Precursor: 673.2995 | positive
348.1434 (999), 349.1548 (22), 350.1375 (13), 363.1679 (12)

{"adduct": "[2M+Na]+", "neutral_mass": "325.1539", "formula": "C17H19N5O2", "precursor_ion": "C34H38N10NaO4+", "fragments": "348.1434 C17H19N5NaO2+", "instrument": "Bruker timsTOF Pro 2", "collision_energy": "stepped 20/40/60 eV", "ccs": "243.8"}
